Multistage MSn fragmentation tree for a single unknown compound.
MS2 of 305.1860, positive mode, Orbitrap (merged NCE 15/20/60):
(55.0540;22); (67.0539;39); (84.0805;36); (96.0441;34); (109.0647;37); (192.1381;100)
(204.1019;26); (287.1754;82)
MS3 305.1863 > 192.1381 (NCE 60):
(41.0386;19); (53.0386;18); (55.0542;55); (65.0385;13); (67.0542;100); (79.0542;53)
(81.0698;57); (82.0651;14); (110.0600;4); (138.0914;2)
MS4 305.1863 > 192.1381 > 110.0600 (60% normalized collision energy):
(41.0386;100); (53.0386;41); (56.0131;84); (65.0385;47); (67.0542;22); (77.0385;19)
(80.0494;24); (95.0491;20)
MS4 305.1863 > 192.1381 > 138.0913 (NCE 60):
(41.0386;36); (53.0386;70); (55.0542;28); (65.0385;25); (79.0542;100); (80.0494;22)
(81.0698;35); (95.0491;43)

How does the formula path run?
C17H25N2O3+ -(C5H7NO2)-> C12H18NO+ -(C6H10)-> C6H8NO+
C17H25N2O3+ -(C5H7NO2)-> C12H18NO+ -(C4H6)-> C8H12NO+
1. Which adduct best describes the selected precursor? [M+H]+
2. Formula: C17H24N2O3
3. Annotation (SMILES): CC(O)(CC(=O)N1CCC(Oc2ccccn2)CC1)C1CC1
